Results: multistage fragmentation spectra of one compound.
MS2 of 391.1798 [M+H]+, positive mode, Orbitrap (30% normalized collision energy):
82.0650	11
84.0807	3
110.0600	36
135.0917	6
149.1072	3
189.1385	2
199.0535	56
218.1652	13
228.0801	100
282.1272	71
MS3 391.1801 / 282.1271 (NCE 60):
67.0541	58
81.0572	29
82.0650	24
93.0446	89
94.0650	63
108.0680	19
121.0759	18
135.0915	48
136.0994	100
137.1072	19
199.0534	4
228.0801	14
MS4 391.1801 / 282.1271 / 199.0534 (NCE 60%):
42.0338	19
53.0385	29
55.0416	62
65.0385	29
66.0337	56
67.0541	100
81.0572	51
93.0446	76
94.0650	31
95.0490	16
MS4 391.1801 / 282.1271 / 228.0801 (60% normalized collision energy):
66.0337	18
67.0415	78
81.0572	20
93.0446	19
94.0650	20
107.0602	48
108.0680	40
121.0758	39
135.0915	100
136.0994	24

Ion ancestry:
C19H27N4O3S+, minus C6H7NO gives C13H20N3O2S+, minus C5H9N gives C8H11N2O2S+
C19H27N4O3S+, minus C6H7NO gives C13H20N3O2S+, minus C4H6 gives C9H14N3O2S+
Top-ranked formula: C19H26N4O3S. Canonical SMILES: Cc1cccnc1OC1CCN(S(=O)(=O)c2c3c(nn2C)CCCC3)CC1.
